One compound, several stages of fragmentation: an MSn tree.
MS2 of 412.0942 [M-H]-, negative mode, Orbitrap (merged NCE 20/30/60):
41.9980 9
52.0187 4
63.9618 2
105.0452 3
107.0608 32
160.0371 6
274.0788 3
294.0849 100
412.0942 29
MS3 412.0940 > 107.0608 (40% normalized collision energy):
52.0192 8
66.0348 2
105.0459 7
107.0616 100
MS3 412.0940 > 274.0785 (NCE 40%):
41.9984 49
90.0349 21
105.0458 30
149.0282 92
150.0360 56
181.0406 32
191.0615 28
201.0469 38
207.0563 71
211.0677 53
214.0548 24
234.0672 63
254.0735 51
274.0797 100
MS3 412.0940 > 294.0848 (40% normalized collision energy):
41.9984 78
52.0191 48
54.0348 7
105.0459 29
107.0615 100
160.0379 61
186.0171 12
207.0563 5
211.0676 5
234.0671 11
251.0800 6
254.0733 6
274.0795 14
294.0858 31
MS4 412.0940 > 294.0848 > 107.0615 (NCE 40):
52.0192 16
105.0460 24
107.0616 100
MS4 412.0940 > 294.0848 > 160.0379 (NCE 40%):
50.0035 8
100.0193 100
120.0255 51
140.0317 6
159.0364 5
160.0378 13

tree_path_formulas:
C18H17F3N3O3S- -(C12H10F3NO3S)-> C6H7N2-
{"formula": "C18H18F3N3O3S", "smiles": "O=C(Nc1ccccc1C(F)(F)F)c1c2c(nn1C1CCS(=O)(=O)C1)CCC2"}
